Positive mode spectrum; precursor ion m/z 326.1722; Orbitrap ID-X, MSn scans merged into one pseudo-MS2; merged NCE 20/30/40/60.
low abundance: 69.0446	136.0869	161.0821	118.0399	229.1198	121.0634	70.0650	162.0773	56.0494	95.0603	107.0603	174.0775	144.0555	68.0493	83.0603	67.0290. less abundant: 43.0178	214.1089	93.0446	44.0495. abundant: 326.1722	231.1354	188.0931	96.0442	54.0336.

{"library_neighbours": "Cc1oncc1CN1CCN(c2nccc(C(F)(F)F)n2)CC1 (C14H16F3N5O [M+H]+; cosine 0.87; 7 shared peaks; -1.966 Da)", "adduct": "[M+H]+", "candidate_formulas": "C16H19N7O (-0.6 ppm), C15H29ClFNOS (+2.1 ppm), C21H21F2N (+2.2 ppm), C13H20FN7O2 (-4.1 ppm); 17 CHNOPSFCl formulas within 5 ppm", "formula": "C16H19N7O", "fragments": "231.1354 C11H15N6+, 214.1089 C11H12N5+, 188.0931 C9H10N5+, 96.0442 C5H6NO+, 93.0446 C5H5N2+, 69.0446 C3H5N2+, 54.0336 C3H4N+, 44.0495 C2H6N+", "smiles": "Cc1oncc1CN1CCN(c2cc(-n3cccn3)ncn2)CC1"}
